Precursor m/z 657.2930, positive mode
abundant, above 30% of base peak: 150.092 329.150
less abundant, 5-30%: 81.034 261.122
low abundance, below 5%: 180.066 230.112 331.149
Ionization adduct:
[2M+H]+
Identify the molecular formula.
C18H20N2O4
Key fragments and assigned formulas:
329.150 C18H21N2O4+, 261.122 C14H17N2O3+, 180.066 C9H10NO3+, 150.092 C9H12NO+, 81.034 C5H5O+
Annotation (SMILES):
CCOc1ccc(N2CC(C(=O)NCc3ccco3)CC2=O)cc1
Compound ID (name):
1-(4-ethoxyphenyl)-N-[(furan-2-yl)methyl]-5-oxopyrrolidine-3-carboxamide
Instrument:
Bruker timsTOF Pro 2
Energy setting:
stepped 20/40/60 eV
Collision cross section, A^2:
255.8
